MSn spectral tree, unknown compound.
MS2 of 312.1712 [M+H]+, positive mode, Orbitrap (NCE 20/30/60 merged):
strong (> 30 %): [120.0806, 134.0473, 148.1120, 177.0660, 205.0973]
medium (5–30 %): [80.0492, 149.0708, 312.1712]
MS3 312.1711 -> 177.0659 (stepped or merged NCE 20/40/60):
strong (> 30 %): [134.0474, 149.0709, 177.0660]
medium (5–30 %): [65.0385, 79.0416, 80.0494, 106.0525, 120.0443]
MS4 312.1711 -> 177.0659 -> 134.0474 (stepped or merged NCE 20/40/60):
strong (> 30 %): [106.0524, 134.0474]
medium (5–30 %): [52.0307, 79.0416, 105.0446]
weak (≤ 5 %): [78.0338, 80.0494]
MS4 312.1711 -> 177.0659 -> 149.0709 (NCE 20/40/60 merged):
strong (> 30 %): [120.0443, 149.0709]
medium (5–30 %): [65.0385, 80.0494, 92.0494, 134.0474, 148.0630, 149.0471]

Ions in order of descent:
C18H22N3O2+ -(C9H13N)-> C9H9N2O2+ -(C2H3O)-> C7H6N2O+
C18H22N3O2+ -(C9H13N)-> C9H9N2O2+ -(CO)-> C8H9N2O+
1. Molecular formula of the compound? C18H21N3O2
2. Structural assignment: CN(CCCNc1cccc2c1NC(=O)CO2)c1ccccc1
